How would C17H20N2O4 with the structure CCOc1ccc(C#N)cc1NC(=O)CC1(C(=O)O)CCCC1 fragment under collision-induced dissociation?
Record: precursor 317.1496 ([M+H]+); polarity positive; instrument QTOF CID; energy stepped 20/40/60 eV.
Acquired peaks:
(67.0546 167) C5H7+
(79.0549 199) C6H7+
(81.0703 780) C6H9+
(105.0456 156) C6H5N2+
(109.0659 388) C7H9O+
(127.0765 202) C7H11O2+
(133.0408 83) C7H5N2O+
(135.0558 494) C7H7N2O+
(161.0353 453) C8H5N2O2+
(163.0879 1000) C9H11N2O+
(271.1437 397) C16H19N2O2+
(299.1400 714) C17H19N2O3+
CCS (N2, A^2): 181.1
